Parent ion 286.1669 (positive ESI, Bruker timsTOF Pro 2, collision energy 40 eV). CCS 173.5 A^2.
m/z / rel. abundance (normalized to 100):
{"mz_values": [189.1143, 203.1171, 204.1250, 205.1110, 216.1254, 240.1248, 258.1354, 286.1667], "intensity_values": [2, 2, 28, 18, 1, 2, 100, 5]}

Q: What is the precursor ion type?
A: [M+H]+
Q: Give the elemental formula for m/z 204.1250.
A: C10H14N5+
Q: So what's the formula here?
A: C15H19N5O
Q: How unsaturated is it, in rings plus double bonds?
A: 9
Q: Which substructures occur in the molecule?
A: aniline nitrogen, pyrimidine
Q: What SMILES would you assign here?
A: Nc1nc(C2CCCC2)ncc1-c1noc(C2CCC2)n1
Q: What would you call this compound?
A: 5-(5-cyclobutyl-1,2,4-oxadiazol-3-yl)-2-cyclopentylpyrimidin-4-amine
